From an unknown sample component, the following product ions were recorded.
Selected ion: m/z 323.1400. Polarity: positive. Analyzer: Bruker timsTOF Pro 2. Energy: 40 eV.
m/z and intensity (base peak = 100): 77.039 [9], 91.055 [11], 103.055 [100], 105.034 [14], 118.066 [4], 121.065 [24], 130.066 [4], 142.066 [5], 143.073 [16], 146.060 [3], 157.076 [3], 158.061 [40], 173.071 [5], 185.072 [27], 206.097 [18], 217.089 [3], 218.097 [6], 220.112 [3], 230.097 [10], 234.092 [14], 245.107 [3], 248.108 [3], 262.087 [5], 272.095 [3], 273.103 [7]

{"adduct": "[M+H]+", "formula": "C19H18N2O3", "smiles": "COC(C(=O)NCc1ncc(-c2ccccc2)o1)c1ccccc1"}
